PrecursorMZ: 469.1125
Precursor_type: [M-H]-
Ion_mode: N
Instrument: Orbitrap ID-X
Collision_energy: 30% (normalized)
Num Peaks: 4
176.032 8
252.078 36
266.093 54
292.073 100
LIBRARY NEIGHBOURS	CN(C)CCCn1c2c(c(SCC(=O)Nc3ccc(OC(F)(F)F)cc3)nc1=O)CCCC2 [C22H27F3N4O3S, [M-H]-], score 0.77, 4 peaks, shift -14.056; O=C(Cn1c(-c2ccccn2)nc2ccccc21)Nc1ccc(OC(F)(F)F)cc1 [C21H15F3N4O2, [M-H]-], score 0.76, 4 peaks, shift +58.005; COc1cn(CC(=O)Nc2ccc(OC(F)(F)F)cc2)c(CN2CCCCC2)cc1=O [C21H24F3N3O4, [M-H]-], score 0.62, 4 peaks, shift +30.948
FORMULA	C23H17F3N4O4
FRAGMENTS	292.073 C16H10N3O3-, 266.093 C15H12N3O2-, 252.078 C14H10N3O2-, 176.032 C7H5F3NO-
SMILES	O=C(Cn1c(=O)n(Cc2ccccc2)c(=O)c2ncccc21)Nc1ccc(OC(F)(F)F)cc1
